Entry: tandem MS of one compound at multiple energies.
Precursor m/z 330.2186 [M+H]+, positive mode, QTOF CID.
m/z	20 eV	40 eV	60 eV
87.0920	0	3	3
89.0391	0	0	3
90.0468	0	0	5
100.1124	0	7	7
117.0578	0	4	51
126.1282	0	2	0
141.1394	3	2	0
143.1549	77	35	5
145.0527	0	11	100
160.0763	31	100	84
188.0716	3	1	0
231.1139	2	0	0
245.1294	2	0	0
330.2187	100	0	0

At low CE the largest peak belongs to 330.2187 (C19H28N3O2+); by high CE, 145.0527 (C9H7NO+) is largest.
Fragments: 160.0763 C10H10NO+; 145.0527 C9H7NO+; 143.1549 C8H19N2+; 117.0578 C8H7N+
Formula: C19H27N3O2
Smiles: COc1ccc2[nH]cc(CC(=O)N3CCN(C)CC3C(C)C)c2c1
